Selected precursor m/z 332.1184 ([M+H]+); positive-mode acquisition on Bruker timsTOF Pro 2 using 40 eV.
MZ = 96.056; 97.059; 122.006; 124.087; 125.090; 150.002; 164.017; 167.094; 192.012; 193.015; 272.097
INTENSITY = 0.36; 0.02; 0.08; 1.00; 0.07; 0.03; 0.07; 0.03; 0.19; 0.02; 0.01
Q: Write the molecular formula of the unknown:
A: C15H17N5O2S
Q: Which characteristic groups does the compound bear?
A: amide, thiophene
Q: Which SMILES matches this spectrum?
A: CCn1cnnc1CCNC(=O)c1nc(-c2cccs2)oc1C
